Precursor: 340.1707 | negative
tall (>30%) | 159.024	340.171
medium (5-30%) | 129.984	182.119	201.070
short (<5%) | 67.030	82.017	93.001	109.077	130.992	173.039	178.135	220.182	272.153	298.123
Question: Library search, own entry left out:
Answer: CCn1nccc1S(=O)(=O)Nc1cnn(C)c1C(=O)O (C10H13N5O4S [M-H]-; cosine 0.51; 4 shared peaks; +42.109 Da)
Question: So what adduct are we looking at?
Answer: [M-H]-
Question: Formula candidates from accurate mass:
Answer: C16H27N3O3S (+1.9 ppm), C14H29F2N3S2 (+2.6 ppm), C13H26ClF2N5O (-4.2 ppm), C10H28N7O2PS (+5.0 ppm), C13H31N3O3S2 (-7.9 ppm); 40 CHNOPSFCl formulas within 10 ppm
Question: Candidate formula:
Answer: C16H27N3O3S
Question: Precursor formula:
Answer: C16H26N3O3S-
Question: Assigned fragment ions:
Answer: 201.070 C8H13N2O2S-; 173.039 C6H9N2O2S-; 130.992 C3H3N2O2S-; 129.984 C3H2N2O2S-
Question: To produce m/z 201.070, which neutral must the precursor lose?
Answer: C8H13NO
Question: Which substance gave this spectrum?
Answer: N-(2-methylcyclohexyl)-2-{[1-(propan-2-yl)-1H-imidazol-2-yl]sulfonyl}propanamide
Question: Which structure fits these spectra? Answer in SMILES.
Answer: CC1CCCCC1NC(=O)C(C)S(=O)(=O)c1nccn1C(C)C
Question: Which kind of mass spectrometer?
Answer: Bruker timsTOF Pro 2
Question: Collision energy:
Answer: stepped 20/40/60 eV
Question: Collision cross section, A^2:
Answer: 182.0
